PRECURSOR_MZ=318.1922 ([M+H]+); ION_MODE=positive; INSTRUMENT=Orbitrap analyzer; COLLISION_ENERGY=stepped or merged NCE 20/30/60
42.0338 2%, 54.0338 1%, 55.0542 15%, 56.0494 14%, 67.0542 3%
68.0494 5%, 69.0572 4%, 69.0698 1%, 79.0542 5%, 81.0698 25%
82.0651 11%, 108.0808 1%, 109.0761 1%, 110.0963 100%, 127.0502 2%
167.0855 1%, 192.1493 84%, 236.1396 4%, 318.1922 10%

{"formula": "C16H23N5O2", "fragments": "192.1493 C11H18N3+; 110.0963 C7H12N+; 81.0698 C6H9+; 56.0494 C3H6N+; 55.0542 C4H7+", "groups": "methoxy, tertiary amine, piperidine, pyrazole, pyrimidine", "smiles": "COc1cnc(OC2CCN(CCn3cc(C)cn3)CC2)nc1"}
